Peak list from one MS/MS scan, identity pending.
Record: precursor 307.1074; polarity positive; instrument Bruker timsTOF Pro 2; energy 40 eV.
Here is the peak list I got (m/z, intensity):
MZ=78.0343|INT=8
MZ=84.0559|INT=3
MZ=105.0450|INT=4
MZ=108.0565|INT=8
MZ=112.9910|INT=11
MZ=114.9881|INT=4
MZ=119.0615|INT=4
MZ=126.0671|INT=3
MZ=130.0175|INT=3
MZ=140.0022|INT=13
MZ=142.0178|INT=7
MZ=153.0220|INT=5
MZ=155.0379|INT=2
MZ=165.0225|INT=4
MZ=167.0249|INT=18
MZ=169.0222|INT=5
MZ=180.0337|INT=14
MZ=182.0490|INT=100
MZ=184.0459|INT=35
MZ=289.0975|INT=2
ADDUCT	[M+H]+
FORMULA	C13H15ClN6O
GROUPS	amide, aniline nitrogen, pyrrolidine, pyrazole, pyrimidine, aryl chloride
SMILES	CC(=O)Nc1ccn(C2CCN(c3ncc(Cl)cn3)C2)n1
NAME	N-{1-[1-(5-chloropyrimidin-2-yl)pyrrolidin-3-yl]-1H-pyrazol-3-yl}acetamide
